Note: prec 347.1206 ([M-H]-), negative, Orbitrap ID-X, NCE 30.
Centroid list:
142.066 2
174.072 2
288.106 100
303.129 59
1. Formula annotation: C21H17FN2O2
2. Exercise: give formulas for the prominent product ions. 303.129 C20H16FN2-
3. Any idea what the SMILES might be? Cc1c(Cc2ccc3ccccc3n2)c2cc(F)ccc2n1CC(=O)O
